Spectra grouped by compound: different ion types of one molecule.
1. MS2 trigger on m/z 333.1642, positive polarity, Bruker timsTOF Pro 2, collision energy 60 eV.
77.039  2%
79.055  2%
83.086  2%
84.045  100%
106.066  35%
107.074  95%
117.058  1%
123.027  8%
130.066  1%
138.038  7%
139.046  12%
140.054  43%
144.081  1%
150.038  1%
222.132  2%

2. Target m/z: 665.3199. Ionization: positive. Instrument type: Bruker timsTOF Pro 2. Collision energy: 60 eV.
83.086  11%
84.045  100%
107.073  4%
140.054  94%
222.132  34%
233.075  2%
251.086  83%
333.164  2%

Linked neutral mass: 332.1569 from 333.1642 as [M+H]+, 332.1563 from 665.3199 as [2M+H]+
{"formula": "C18H24N2O2S", "fragments": "from the [M+H]+ precursor, 140.054 C7H10NS+; 139.046 C7H9NS+; 107.074 C7H9N+; 106.066 C7H8N+; 84.045 C4H6NO+", "smiles": "Cc1cc(SC2CCCCC2)ccc1NC(=O)C1CCC(=O)N1", "name": "(2R)-N-[4-(cyclohexylsulfanyl)-2-methylphenyl]-5-oxopyrrolidine-2-carboxamide"}
